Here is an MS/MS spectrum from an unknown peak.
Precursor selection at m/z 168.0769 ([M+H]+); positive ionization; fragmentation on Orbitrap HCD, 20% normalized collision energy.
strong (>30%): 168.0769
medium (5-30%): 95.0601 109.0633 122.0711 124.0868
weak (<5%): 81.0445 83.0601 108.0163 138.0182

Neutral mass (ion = [M+H]+): 168.0769 - 1.0073 = 167.0696 Da.
The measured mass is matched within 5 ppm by C7H9N3O2 alone (+0.9 ppm, RDBE 5).
Product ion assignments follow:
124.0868 C6H10N3+, loss of carbon dioxide (CO2)
122.0711 C6H8N3+, loss of formic acid (or H2O + CO) (CH2O2)
109.0633 C5H7N3+, loss of C2H3O2
Bond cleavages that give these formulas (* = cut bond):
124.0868 *CN(C)c1cnccn1
122.0711 *CN(C)c1cnccn1
109.0633 *N(C)c1cnccn1
The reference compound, CN(CC(=O)O)c1cnccn1, has the formula C7H9N3O2.
